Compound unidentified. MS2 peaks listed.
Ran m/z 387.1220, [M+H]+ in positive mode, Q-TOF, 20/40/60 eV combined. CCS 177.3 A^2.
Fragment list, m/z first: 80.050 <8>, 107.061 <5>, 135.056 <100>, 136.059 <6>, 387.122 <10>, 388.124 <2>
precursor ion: C15H18F3N6OS+
formula: C15H17F3N6OS
rdbe: 9
groups: amide; pyridine; trifluoromethyl
smiles: FC(F)(F)c1nnc(N2CCCN(C(=O)c3ccc(NC)nc3)CC2)s1
